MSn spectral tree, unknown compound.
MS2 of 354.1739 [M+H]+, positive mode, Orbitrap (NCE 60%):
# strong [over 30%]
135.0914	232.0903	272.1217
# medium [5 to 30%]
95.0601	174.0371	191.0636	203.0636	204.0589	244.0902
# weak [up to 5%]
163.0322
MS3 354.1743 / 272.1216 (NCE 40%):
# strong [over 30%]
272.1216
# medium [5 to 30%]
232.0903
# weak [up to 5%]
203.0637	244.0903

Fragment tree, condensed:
C19H24N5S+, minus C4H6N2 gives C15H18N3S+
formula: C19H23N5S
smiles: Cc1cnn(CC2CN(c3nc(C)nc4sc5c(c34)CCCC5)C2)c1
